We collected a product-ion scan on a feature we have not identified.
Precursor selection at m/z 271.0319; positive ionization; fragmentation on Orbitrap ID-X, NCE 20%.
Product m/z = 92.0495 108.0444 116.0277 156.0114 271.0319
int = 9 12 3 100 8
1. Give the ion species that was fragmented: [M+H]+
2. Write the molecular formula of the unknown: C9H10N4O2S2
3. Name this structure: sulfamethizole
4. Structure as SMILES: Cc1nnc(NS(=O)(=O)c2ccc(N)cc2)s1
